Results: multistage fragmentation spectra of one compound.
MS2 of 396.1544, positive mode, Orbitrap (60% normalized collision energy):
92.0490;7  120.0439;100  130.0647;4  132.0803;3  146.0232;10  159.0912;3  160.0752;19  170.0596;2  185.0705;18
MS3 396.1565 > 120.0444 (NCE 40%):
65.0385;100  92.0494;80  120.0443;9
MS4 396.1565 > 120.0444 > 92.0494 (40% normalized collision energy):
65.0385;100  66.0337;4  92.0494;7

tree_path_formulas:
C21H22N3O5+ -(C14H16N2O4)-> C7H6NO+ -(CO)-> C6H6N+
Adduct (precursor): [M+H]+. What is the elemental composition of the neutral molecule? C21H21N3O5. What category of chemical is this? Organic acids and derivatives > Carboxylic acids and derivatives. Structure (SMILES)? COC(=O)c1ccccc1NC(=O)NC(Cc1c[nH]c2ccccc12)C(=O)OC.
